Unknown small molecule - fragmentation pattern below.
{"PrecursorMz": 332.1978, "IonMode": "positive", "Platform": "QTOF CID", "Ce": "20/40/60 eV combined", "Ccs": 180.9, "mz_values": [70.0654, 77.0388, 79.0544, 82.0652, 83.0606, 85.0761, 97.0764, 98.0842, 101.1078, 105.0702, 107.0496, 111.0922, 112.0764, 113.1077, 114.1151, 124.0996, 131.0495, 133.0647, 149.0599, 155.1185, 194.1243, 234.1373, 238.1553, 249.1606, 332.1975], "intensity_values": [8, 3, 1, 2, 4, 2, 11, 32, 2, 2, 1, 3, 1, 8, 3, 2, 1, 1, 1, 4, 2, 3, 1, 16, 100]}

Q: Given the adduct [M+H]+, what is the neutral mass? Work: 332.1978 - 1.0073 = 331.1905 Da.
Mass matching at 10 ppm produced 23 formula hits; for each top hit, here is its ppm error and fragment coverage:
C18H25N3O3 +2.8 ppm, 98%
C12H26N7O2P +5.9 ppm, 97%
C11H22FN9O2 +7.5 ppm, 99%
Candidate C18H25N3O3 preferred (+2.8 ppm, RDBE 8); candidates such as C11H22FN9O2 achieve the same coverage only with more heteroatom kinds.
Fragment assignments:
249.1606 C14H21N2O2+, loss of C4H5NO
113.1077 C6H13N2+, loss of C12H13NO3
98.0842 C5H10N2+, loss of C13H16NO3
97.0764 C5H9N2+, loss of C13H17NO3
70.0654 C4H8N+, loss of C14H18N2O3
Annotation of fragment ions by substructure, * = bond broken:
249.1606 *CN1CCN(CC(O)COc2ccccc2)CC1
113.1077 *CN1CCN(C*)CC1
Best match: Cc1cc(CN2CCN(CC(O)COc3ccccc3)CC2)no1 [C18H25N3O3]
